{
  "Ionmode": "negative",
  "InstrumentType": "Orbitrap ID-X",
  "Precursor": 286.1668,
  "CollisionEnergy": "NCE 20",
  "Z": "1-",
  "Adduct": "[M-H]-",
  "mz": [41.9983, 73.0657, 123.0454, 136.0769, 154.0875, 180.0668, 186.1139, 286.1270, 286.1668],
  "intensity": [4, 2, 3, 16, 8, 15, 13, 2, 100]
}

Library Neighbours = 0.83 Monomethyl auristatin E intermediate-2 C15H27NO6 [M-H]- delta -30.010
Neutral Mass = 287.1733
Formula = C14H25NO5
Fragments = 186.1139 C9H16NO3-; 180.0668 C9H10NO3-; 154.0875 C8H12NO2-; 136.0769 C8H10NO-; 41.9983 CNO-
Diagnostic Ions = 41.9983 = cyanate
Smiles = COC(C(C)C(=O)O)C1CCCN1C(=O)OC(C)(C)C
